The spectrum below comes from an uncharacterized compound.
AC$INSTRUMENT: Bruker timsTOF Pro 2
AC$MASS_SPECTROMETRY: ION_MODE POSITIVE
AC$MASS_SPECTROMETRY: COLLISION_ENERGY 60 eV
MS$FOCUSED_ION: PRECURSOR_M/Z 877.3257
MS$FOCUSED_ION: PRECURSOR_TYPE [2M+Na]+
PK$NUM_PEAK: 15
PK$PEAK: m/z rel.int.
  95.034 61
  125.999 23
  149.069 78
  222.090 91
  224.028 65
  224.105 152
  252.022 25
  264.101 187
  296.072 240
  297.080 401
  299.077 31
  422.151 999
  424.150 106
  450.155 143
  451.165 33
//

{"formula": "C21H25N5O3S", "smiles": "COc1ccc2cc(CN(C)C(=O)CSc3nnnn3CC3CCCO3)ccc2c1"}
